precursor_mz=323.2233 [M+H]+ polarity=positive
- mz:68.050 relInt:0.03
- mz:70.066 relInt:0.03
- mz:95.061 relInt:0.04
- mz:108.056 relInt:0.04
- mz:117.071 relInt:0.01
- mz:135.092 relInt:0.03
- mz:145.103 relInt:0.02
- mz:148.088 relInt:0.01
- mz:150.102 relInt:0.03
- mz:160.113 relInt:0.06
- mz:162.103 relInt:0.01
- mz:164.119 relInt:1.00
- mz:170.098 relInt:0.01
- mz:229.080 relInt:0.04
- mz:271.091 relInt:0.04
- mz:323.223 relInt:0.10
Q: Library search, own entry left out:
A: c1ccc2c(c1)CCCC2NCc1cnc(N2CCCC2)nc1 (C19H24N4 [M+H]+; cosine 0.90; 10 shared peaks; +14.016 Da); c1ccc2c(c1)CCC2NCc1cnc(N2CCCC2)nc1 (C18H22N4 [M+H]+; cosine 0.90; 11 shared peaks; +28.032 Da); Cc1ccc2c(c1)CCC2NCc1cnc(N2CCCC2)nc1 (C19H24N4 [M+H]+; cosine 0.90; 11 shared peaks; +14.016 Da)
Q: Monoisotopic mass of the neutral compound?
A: 322.2157
Q: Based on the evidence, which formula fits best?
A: C20H26N4
Q: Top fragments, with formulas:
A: 164.119 C9H14N3+, 160.113 C11H14N+, 150.102 C8H12N3+, 108.056 C5H6N3+, 95.061 C5H7N2+, 68.050 C4H6N+
Q: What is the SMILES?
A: c1nc(N2CCCC2)ncc1CNC1CCCCc2ccccc21
Q: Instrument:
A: Bruker timsTOF Pro 2
Q: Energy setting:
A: stepped 20/40/60 eV
Q: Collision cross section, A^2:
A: 175.3
